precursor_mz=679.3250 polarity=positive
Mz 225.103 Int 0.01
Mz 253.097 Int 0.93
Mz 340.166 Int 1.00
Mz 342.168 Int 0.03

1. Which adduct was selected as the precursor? [2M+H]+
2. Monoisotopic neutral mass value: 339.1583
3. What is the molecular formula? C19H21N3O3
4. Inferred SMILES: Cc1cncc(C(=O)Nc2cc(C(=O)N3CCOCC3)ccc2C)c1
5. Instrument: Bruker timsTOF Pro 2
6. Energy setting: 20/40/60 eV combined
7. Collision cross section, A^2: 265.4
